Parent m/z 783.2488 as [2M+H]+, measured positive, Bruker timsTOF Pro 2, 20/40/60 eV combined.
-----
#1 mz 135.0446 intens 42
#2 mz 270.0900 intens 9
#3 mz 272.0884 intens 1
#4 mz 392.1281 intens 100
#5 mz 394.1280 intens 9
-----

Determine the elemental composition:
C18H21N3O5S
For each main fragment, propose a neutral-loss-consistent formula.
270.0900 C11H16N3O3S+
Proposed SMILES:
CNS(=O)(=O)c1ccc(CNC(=O)N(C)Cc2ccc3c(c2)OCO3)cc1
Exam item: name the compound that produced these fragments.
3-[(1,3-dioxaindan-5-yl)methyl]-3-methyl-1-{[4-(methylsulfamoyl)phenyl]methyl}urea
